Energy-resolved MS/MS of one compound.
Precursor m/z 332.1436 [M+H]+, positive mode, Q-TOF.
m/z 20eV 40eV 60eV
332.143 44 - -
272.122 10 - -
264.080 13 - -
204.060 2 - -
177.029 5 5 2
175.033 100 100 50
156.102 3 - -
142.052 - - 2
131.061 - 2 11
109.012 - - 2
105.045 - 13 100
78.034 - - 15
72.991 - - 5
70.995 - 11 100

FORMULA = C17H21N3O2S
SMILES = COC(=O)CN(Cc1csc(-c2ccccn2)n1)C1CCCC1
